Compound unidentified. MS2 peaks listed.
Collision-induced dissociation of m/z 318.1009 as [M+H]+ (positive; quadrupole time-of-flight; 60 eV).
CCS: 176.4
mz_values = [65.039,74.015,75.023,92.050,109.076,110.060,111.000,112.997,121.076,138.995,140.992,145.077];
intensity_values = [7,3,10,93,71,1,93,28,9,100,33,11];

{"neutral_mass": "317.0931", "precursor_ion": "C16H17ClN3O2+", "fragments": "145.077 C9H9N2+, 138.995 C7H4ClO+, 121.076 C7H9N2+, 111.000 C6H4Cl+, 109.076 C6H9N2+, 92.050 C6H6N+, 75.023 C6H3+, 74.015 C6H2+", "formula": "C16H16ClN3O2", "smiles": "c1nc(NC(=O)CCNC(=O)c2ccc(Cl)cc2)ccc1C", "name": "3-[(4-chlorophenyl)formamido]-N-(5-methylpyridin-2-yl)propanamide"}
